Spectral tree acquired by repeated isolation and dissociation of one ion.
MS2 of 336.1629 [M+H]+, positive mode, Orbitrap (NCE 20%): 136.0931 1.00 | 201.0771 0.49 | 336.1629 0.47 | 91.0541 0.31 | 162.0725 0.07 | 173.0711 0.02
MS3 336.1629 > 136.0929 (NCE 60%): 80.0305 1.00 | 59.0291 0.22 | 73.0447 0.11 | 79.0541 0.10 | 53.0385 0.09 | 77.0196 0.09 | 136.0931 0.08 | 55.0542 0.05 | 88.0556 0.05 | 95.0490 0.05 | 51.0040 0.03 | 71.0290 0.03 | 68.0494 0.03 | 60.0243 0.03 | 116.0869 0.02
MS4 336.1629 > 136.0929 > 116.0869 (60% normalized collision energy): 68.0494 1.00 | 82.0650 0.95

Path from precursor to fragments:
C16H20F2N5O+ -(C10H8N4O)-> C6H12F2N+ -(FH)-> C6H11FN+
Formula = C16H19F2N5O
Smiles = O=C(Nc1cn(Cc2ccccc2)nn1)N1CCCCC1C(F)F
